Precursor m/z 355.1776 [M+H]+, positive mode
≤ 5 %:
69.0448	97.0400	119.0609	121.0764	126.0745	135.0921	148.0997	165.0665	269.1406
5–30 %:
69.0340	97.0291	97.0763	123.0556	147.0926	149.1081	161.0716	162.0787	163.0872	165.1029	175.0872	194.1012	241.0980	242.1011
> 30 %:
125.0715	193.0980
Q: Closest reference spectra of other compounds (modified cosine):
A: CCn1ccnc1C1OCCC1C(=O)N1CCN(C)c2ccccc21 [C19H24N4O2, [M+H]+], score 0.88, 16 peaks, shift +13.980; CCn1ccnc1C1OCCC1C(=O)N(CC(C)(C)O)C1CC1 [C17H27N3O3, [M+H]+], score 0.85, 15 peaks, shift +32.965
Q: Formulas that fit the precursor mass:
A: C16H29ClF2N2S (-1.4 ppm), C19H22N4O3 (+3.2 ppm), C9H20F6N8 (-3.4 ppm), C15H26F3N2O2P (+5.4 ppm), C18H26O7 (+7.0 ppm); 51 CHNOPSFCl formulas within 10 ppm
Q: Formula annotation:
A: C19H22N4O3
Q: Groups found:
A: amide; lactam; benzene ring; imidazole
Q: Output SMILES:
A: CCn1ccnc1C1OCCC1C(=O)N1CC(=O)N(C)c2ccccc21
Q: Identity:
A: 4-[(2R,3R)-2-(1-ethyl-1H-imidazol-2-yl)oxolane-3-carbonyl]-1-methyl-1,2,3,4-tetrahydroquinoxalin-2-one
Q: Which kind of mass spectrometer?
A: Bruker timsTOF Pro 2
Q: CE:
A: 40 eV
Q: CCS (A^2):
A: 181.3
